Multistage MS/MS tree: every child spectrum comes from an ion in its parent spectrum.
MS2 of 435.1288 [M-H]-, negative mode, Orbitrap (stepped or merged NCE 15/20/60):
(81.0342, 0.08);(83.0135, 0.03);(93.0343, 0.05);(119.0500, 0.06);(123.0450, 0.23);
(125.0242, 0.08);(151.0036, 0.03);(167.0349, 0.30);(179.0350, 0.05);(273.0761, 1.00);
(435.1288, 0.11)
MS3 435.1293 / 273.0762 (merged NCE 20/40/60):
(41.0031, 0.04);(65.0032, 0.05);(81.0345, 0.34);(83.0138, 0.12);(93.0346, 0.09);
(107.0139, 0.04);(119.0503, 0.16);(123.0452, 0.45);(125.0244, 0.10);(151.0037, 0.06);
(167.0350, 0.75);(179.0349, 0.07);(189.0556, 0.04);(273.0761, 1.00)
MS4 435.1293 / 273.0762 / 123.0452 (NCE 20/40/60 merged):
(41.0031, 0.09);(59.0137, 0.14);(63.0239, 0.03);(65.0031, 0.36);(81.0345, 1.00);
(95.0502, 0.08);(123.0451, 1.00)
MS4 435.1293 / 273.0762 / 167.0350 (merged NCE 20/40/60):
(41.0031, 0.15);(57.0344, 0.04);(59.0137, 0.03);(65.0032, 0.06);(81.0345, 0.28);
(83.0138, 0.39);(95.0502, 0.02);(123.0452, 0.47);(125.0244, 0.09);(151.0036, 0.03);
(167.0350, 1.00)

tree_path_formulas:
C21H23O10-, minus C6H10O5 gives C15H13O5-, minus C8H6O3 gives C7H7O2-
C21H23O10-, minus C6H10O5 gives C15H13O5-, minus C7H6O gives C8H7O4-
formula: C21H24O10
np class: Shikimates and Phenylpropanoids; Flavonoids; Chalcones
name: Phlorizin
smiles: O=C(CCc1ccc(O)cc1)c1c(O)cc(O)cc1OC1OC(CO)C(O)C(O)C1O
reported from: Malus pumila, Malus domestica and others
